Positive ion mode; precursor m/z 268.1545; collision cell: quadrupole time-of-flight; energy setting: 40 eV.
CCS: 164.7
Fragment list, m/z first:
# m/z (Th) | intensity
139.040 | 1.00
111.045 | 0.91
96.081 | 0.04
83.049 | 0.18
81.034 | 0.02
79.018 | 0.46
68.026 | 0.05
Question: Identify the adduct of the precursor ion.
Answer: [M+H]+
Question: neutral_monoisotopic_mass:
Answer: 267.1471
Question: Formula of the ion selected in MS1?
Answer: C14H22NO4+
Question: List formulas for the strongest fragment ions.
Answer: 139.040 C7H7O3+, 111.045 C6H7O2+, 79.018 C5H3O+
Question: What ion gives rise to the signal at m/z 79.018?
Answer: C5H3O+
Question: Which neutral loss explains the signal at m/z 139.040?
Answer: C7H15NO
Question: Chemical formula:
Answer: C14H21NO4
Question: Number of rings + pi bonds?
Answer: 5
Question: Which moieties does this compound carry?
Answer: ester, methoxy, tertiary amine, piperidine, furan
Question: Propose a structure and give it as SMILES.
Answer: COCC1CCCN(Cc2ccc(C(=O)OC)o2)C1
